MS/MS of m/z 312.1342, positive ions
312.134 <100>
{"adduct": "[M+H]+", "formula": "C17H17N3O3", "smiles": "Cc1ccc(C)c(Oc2ccc(CN3C(=O)CNC3=O)cn2)c1", "instrument": "Orbitrap ID-X", "collision_energy": "NCE 20%"}
